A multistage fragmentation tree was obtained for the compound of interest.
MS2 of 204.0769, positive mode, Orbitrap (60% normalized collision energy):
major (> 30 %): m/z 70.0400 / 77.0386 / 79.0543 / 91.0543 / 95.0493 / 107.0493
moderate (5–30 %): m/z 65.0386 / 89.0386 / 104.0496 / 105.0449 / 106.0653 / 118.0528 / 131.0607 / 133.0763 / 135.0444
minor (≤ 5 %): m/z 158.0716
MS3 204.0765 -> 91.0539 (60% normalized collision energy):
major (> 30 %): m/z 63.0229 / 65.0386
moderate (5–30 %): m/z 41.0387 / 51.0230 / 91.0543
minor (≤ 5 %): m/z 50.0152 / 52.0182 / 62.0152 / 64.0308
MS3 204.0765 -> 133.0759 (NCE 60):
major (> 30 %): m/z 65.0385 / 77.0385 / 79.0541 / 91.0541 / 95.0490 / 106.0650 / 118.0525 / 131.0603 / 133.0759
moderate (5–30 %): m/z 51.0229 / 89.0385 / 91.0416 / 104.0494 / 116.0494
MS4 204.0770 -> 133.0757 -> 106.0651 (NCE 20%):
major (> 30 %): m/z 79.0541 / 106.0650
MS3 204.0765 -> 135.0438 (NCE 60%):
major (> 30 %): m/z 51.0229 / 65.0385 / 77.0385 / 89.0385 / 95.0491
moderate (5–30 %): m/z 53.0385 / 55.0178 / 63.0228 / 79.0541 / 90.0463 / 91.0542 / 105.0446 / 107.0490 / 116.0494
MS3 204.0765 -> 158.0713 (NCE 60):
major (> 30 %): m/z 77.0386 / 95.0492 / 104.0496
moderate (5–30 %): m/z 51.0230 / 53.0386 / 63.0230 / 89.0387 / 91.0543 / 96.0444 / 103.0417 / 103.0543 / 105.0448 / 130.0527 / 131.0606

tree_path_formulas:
C10H10N3O2+ -(C3H3N3O2)-> C7H7+
C10H10N3O2+ -(C2H3N3)-> C8H7O2+
C10H10N3O2+ -(CH2O2)-> C9H8N3+
{"adduct": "[M+H]+", "formula": "C10H9N3O2", "smiles": "c1cc(C(=O)O)cc(C)c1-n1cncn1", "name": "3-methyl-4-(1H-1,2,4-triazol-1-yl)benzoic acid"}
